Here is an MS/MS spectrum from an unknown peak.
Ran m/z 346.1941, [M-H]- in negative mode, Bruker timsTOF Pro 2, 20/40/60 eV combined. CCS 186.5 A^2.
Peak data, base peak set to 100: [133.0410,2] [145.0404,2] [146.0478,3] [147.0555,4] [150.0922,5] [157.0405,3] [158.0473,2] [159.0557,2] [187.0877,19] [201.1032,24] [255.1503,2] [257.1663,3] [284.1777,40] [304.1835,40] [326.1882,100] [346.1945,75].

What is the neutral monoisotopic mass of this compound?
347.2009
Note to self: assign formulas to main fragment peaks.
326.1882 C19H24N3O2-, 304.1835 C17H23FN3O-, 257.1663 C16H21N2O-, 201.1032 C12H13N2O-, 187.0877 C11H11N2O-, 157.0405 C9H5N2O-, 150.0922 C9H12NO-, 147.0555 C8H7N2O-
Which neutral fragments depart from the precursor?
FH (hydrogen fluoride) to 326.1882, C2H2O (ketene) to 304.1835
Elemental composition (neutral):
C19H26FN3O2
Which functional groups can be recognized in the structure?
amide, aniline nitrogen, benzene ring, piperidine, pyrrolidine, aryl fluoride
SMILES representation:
CC(=O)N1CCCCC1CC(=O)Nc1c(F)cccc1N1CCCC1
